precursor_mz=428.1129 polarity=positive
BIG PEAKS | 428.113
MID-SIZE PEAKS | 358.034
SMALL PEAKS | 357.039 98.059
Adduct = [M+H]+
Formula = C18H25N3O3S3
Precursor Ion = C18H26N3O3S3+
Fragments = 358.034 C13H16N3O3S3+; 357.039 C14H17N2O3S3+
Name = 4-[4-METHYL-5-(PYRROLIDINE-1-CARBONYL)-1,3-THIAZOL-2-YL]-N-(2-METHYLBUTAN-2-YL)THIOPHENE-2-SULFONAMIDE
Smiles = CCC(C)(C)NS(=O)(=O)c1cc(-c2nc(C)c(C(=O)N3CCCC3)s2)cs1
Instrument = Orbitrap ID-X
Collision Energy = NCE 20
